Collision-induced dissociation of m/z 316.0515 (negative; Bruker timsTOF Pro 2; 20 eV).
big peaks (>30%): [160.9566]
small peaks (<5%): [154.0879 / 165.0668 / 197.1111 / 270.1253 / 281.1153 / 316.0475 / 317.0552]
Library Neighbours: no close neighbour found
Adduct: [M-H]-
Formula: C14H17Cl2NO3
Precursor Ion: C14H16Cl2NO3-
Rdbe: 6
Smiles: O=C(O)CCN1CCCC(Oc2ccc(Cl)c(Cl)c2)C1
Name: 3-[3-(3,4-dichlorophenoxy)piperidin-1-yl]propanoic acid
